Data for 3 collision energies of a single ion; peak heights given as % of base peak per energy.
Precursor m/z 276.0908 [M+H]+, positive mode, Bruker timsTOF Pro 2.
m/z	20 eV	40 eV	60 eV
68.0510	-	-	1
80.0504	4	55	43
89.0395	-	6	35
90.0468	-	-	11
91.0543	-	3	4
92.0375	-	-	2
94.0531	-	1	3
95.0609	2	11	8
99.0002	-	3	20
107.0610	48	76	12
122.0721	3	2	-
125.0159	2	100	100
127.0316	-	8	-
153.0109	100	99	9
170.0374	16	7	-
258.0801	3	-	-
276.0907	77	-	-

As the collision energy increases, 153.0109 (C8H6ClO+) gives way to 125.0159 (C7H6Cl+) as the dominant ion.
1. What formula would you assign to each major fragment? 170.0374 C8H9ClNO+, 153.0109 C8H6ClO+, 125.0159 C7H6Cl+, 107.0610 C6H7N2+, 95.0609 C5H7N2+, 90.0468 C7H6+, 89.0395 C7H5+, 80.0504 C5H6N+
2. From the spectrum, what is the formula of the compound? C14H14ClN3O
3. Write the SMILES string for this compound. Cc1ccc(Cl)cc1C(=O)N1CCc2nc[nH]c2C1
